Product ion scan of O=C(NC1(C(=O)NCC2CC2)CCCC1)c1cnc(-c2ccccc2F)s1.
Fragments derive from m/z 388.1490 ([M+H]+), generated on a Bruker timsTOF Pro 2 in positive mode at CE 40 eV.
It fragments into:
strong (>30%): 178.011
medium (5-30%): 94.027 112.067 255.068 357.089
CCS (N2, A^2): 268.3
